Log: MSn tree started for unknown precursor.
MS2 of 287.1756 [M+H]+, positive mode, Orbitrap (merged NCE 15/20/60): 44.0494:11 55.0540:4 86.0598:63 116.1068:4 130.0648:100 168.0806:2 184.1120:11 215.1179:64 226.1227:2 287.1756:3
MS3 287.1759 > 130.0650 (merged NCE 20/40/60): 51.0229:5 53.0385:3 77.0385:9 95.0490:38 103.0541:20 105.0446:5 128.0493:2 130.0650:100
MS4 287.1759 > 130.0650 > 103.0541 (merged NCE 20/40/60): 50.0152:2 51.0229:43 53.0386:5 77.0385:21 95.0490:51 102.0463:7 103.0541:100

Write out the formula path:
C17H23N2O2+ -(C8H15NO2)-> C9H8N+ -(CHN)-> C8H7+
What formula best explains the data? C17H22N2O2. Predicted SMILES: C=C(C)COCCNC(=O)CCc1c[nH]c2ccccc12.
